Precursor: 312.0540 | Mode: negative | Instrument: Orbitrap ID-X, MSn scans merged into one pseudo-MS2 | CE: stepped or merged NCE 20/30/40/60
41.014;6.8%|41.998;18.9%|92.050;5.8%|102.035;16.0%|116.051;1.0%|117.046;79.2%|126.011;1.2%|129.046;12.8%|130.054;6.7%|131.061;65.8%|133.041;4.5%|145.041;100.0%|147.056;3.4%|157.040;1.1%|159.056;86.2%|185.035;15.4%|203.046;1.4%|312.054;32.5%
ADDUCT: [M-H]-
FORMULA: C16H12ClN3O2
SMILES: O=C(Cn1c(=O)cnc2ccccc21)Nc1ccc(Cl)cc1
